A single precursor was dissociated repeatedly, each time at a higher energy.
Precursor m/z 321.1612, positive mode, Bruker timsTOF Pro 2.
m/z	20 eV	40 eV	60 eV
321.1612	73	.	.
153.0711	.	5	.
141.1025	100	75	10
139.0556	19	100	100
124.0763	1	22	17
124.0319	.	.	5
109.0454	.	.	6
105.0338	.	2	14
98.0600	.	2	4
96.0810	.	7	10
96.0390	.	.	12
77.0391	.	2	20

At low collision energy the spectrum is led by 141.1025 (C7H13N2O+); at high energy, 139.0556 (C8H8FO+) takes over.
Q: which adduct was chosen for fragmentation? [M+H]+
Fragment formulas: 141.1025 C7H13N2O+, 139.0556 C8H8FO+, 105.0338 C7H5O+, 96.0810 C6H10N+, 77.0391 C6H5+
Molecular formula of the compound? C17H21FN2O3
Translate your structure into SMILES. c1(CCC(=O)N2CCCC3C(=O)NCC32)ccc(OC)c(F)c1
